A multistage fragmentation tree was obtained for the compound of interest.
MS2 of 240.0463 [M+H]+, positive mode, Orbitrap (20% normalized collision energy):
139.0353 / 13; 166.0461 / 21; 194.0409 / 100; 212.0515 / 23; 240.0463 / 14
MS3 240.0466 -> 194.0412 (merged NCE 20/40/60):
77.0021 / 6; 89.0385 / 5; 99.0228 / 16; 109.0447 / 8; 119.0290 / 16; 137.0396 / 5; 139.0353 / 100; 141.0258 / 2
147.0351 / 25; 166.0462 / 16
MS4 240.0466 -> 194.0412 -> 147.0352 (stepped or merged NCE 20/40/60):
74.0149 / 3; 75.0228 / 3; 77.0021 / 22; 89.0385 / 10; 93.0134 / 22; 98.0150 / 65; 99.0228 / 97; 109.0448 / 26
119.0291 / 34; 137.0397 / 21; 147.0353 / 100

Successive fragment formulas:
C11H8F2NO3+ -(CH2O2)-> C10H6F2NO+
formula: C11H7F2NO3
smiles: n1c(CC(=O)O)coc1-c1ccc(F)c(F)c1
